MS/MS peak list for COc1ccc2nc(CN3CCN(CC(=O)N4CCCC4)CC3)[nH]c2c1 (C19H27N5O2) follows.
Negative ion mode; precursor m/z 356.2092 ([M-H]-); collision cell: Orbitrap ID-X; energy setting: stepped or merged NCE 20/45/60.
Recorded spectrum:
356.2076 / 49,
341.1841 / 17,
229.1078 / 3,
146.0474 / 12,
145.0396 / 100
